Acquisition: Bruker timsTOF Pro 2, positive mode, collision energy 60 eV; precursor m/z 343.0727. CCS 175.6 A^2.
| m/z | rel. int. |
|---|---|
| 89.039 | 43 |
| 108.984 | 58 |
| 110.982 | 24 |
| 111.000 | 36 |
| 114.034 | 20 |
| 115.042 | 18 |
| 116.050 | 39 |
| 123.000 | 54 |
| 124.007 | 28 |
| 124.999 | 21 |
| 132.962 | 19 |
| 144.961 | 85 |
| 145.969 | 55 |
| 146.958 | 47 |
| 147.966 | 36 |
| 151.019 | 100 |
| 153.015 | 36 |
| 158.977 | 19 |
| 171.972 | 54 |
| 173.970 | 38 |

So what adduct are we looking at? [M+H]+
If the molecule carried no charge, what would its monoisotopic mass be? 342.0650
Q: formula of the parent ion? C14H17Cl2N4O2+
Deduce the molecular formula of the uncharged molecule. C14H16Cl2N4O2
What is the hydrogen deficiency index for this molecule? 8
Best-matching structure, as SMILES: CC(C)C(O)CNC(=O)c1cnnn1-c1cccc(Cl)c1Cl
So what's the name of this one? 1-(2,3-dichlorophenyl)-N-(2-hydroxy-3-methylbutyl)-1H-1,2,3-triazole-5-carboxamide
